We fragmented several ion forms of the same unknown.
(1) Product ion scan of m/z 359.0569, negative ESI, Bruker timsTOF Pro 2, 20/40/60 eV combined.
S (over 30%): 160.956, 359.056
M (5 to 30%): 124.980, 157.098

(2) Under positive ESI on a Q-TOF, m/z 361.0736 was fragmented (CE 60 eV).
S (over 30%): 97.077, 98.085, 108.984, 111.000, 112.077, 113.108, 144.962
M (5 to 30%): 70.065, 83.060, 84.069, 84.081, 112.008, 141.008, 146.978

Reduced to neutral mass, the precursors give 360.0642 from 359.0569 as [M-H]-, 360.0663 from 361.0736 as [M+H]+.
1. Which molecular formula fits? C15H18Cl2N2O4
2. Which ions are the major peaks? from the [M+H]+ precursor, 144.962 C6H3Cl2+, 113.108 C6H13N2+, 112.077 C6H10NO+, 111.000 C6H4Cl+, 98.085 C5H10N2+
3. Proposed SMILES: CC(C(=O)O)N1CCN(C(=O)COc2ccc(Cl)cc2Cl)CC1
